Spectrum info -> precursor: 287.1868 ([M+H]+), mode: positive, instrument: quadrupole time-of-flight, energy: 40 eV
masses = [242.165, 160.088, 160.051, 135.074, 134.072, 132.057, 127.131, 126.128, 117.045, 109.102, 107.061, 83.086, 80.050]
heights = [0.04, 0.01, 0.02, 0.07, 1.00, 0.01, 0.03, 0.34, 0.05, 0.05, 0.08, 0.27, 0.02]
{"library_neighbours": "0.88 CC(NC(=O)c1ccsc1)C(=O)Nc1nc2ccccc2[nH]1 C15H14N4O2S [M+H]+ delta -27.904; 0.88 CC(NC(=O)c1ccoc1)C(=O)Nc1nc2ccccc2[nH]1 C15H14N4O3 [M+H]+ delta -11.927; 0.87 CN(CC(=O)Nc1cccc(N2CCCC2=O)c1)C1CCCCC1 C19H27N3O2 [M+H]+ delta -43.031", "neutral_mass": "286.1794", "candidate_formulas": "C16H22N4O (+0.6 ppm), C13H23FN4O2 (-3.4 ppm), C11H22F4N4 (+5.1 ppm), C9H19FN10 (+6.0 ppm), C10H24F2N4O3 (-7.4 ppm); 11 CHNOPSFCl formulas within 10 ppm", "formula": "C16H22N4O", "smiles": "NC(CC1CCCCC1)C(=O)Nc1ccc2c[nH]nc2c1"}
